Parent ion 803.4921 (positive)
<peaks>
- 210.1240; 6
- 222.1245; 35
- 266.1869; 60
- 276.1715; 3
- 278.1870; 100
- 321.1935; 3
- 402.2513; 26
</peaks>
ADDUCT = [2M+H]+
FORMULA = C21H31N5O3
FRAGMENTS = 402.2513 C21H32N5O3+; 278.1870 C15H24N3O2+; 266.1869 C14H24N3O2+; 222.1245 C11H16N3O2+; 210.1240 C10H16N3O2+
SMILES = COCCn1cc(C2C(CNC(=O)c3cccn3C)CC(=O)N2C(C)(C)C)cn1
INSTRUMENT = Bruker timsTOF Pro 2
COLLISION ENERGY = 40 eV
CCS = 292.9
